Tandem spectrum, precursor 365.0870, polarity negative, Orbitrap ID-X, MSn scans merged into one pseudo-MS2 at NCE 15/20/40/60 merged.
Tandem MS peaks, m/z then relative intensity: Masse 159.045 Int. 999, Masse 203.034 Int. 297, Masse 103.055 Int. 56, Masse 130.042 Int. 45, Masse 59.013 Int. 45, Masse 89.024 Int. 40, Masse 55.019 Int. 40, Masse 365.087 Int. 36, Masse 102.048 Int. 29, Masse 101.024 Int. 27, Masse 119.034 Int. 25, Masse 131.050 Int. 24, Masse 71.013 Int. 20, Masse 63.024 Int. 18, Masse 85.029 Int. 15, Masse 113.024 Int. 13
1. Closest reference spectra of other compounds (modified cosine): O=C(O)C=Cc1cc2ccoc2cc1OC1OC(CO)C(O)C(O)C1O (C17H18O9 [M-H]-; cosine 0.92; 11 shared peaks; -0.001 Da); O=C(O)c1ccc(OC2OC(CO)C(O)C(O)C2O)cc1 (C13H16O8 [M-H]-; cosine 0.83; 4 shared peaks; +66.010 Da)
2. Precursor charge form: [M-H]-
3. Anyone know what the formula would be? C17H18O9
4. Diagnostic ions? 59.013 = acetate or sugar cross-ring ion
5. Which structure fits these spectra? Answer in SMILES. O=C(O)C=Cc1ccc2occc2c1OC1OC(CO)C(O)C(O)C1O
6. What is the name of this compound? Isopsoralenoside
